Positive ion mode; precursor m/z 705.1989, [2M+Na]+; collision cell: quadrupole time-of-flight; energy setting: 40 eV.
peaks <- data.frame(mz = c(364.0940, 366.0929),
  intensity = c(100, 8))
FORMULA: C14H19N3O5S
